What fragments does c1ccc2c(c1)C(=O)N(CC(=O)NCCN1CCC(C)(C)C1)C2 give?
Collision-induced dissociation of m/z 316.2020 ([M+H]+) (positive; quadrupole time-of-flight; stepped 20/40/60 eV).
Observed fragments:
(91.0549,99) C7H7+
(100.1127,25) C6H14N+
(119.0496,38) C8H7O+
(126.1283,71) C8H16N+
(146.0610,999) C9H8NO+
(217.0977,155) C12H13N2O2+
(316.2030,592) C18H26N3O2+
Collision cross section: 173.0
